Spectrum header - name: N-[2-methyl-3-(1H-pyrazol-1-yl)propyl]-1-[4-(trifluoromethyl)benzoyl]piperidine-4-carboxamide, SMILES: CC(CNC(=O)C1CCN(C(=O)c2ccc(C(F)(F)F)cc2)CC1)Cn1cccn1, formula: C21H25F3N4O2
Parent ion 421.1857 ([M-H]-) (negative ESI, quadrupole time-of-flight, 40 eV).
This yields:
**Major (> 30 %)** 145.0270; 188.0325; 256.0941
**Moderate (5–30 %)** 232.1471; 236.0679; 238.0851; 421.1880
**Minor (≤ 5 %)** 214.0532
